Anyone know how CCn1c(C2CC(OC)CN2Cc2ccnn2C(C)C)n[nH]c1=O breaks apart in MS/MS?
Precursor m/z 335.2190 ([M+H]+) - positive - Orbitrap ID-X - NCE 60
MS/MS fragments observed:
strong, 30-100%: [81.0444 [C4H5N2+]]
medium, 5-30%: [99.0550, 123.0914 [C7H11N2+], 151.0501 [C7H7N2O2+]]
weak, 0-5%: [68.0492 [C4H6N+], 86.0597 [C4H8NO+], 100.0753 [C5H10NO+], 148.0866 [C8H10N3+]]
